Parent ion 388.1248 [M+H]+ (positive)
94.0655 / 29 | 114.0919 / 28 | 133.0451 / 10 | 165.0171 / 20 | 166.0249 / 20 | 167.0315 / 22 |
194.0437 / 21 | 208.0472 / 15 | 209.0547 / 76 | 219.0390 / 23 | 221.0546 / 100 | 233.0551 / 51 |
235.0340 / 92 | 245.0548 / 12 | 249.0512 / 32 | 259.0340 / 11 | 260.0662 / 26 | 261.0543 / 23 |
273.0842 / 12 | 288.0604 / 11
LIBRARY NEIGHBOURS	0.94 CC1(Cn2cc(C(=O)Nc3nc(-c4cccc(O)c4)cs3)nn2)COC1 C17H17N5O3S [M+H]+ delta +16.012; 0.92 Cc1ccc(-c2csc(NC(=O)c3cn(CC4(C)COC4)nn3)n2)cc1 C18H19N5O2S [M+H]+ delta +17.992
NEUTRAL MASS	387.1165
CANDIDATE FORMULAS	C18H24ClFNO3P (+2.3 ppm), C11H22ClF4N3O5 (-2.3 ppm), C18H18FN5O2S (+2.6 ppm), C21H20F2NO2P (-6.3 ppm), C16H28Cl2FNO2S (-6.9 ppm); 128 CHNOPSFCl formulas within 10 ppm
FORMULA	C18H18FN5O2S
RDBE	12
SMILES	Cc1sc(NC(=O)c2cn(CC3(C)COC3)nn2)nc1-c1ccc(F)cc1
INSTRUMENT	Bruker timsTOF Pro 2
COLLISION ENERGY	40 eV
CCS	199.7
